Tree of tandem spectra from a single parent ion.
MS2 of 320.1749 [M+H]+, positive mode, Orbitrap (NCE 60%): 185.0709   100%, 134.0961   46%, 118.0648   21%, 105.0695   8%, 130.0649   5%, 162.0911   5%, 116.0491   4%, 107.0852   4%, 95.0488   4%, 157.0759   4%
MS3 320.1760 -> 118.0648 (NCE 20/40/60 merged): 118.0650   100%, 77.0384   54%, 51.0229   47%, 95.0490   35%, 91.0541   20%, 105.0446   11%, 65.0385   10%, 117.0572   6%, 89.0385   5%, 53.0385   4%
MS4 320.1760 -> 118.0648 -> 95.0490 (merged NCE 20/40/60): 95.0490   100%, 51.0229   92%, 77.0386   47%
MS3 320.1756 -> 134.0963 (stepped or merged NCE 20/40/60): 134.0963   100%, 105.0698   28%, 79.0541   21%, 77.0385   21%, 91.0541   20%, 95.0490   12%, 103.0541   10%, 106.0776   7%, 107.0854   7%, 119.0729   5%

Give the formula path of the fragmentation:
C20H22N3O+ -(C12H14N2O)-> C8H8N+
C20H22N3O+ -(C11H10N2O)-> C9H12N+
1. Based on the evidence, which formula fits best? C20H21N3O
2. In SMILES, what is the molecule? Cc1ccc(N(C)C(=O)c2cnn(-c3ccccc3)c2C)c(C)c1
